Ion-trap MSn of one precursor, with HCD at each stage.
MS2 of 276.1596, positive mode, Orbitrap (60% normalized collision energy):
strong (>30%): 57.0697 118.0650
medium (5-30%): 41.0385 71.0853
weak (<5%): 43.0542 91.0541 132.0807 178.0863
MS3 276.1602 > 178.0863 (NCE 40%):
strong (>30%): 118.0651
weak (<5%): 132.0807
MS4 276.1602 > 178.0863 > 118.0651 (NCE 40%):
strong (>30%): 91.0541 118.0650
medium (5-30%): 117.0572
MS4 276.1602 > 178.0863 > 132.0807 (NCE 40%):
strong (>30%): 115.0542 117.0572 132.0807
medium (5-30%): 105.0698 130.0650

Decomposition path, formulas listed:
C16H22NO3+ -(C6H10O)-> C10H12NO2+ -(C2H4O2)-> C8H8N+
C16H22NO3+ -(C6H10O)-> C10H12NO2+ -(CH2O2)-> C9H10N+
adduct	[M+H]+
formula	C16H21NO3
smiles	c1ccc2c(c1)C(CC(=O)O)CN2C(=O)CC(C)(C)C
